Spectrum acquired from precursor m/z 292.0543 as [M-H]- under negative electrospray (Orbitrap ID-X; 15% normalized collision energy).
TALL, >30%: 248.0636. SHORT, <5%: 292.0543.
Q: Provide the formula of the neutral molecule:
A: C15H13ClFNO2
Q: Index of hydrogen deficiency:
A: 9
Q: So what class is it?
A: Benzene and substituted derivatives / Toluenes
Q: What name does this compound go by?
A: Lumiracoxib
Q: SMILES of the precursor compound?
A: Cc1ccc(Nc2c(F)cccc2Cl)c(CC(=O)O)c1
